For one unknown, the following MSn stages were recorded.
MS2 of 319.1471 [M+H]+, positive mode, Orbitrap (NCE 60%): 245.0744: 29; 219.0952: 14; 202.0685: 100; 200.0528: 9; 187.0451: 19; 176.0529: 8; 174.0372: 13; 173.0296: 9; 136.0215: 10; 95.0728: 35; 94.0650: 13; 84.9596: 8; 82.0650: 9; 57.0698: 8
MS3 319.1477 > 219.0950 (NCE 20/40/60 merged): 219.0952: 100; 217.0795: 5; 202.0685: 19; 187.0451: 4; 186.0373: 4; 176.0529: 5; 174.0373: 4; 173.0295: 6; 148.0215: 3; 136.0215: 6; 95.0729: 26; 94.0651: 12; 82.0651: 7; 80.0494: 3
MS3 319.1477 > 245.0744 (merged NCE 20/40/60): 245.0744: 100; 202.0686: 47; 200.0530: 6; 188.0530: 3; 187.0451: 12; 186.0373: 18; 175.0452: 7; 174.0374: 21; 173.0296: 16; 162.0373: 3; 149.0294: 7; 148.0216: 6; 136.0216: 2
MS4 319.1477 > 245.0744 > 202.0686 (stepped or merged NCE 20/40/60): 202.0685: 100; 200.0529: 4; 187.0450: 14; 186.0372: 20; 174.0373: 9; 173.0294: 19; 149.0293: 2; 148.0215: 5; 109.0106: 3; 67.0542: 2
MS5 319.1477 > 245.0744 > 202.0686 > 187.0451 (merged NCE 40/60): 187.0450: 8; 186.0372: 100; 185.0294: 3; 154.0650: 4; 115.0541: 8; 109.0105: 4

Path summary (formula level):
C17H23N2O2S+ -(C5H8O2)-> C12H15N2S+
C17H23N2O2S+ -(C4H10O)-> C13H13N2OS+ -(CHNO)-> C12H12NS+ -(CH3)-> C11H9NS+
Suggest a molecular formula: C17H22N2O2S. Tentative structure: CC(C)(C)OC(=O)N1CCC(c2nc3ccccc3s2)CC1.
